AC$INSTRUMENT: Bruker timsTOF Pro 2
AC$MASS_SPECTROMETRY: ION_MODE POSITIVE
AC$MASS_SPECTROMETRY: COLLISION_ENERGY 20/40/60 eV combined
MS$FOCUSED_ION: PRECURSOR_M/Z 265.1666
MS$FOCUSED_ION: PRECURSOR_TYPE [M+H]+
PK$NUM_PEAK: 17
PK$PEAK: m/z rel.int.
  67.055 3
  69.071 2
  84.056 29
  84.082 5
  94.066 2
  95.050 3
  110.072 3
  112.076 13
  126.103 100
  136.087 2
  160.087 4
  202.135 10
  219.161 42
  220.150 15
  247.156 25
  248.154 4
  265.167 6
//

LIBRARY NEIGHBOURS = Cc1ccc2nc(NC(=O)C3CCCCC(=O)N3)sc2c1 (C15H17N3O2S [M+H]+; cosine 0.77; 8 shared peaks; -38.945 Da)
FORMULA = C13H20N4O2
SMILES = CC(C)c1cc(NC(=O)C2CCCCC(=O)N2)[nH]n1
NAME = 7-oxo-N-[3-(propan-2-yl)-1H-pyrazol-5-yl]azepane-2-carboxamide
